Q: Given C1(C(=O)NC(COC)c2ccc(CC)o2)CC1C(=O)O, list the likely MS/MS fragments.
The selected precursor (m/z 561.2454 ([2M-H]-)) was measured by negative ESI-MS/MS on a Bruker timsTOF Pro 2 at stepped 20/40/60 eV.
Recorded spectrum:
Tall, above 30% of base peak:
248.093 [C13H14NO4-] 280.120 [C14H18NO5-]
Medium, 5-30%:
148.077 [C9H10NO-] 204.104 [C12H14NO2-]
Short, below 5%:
136.076 [C8H10NO-]
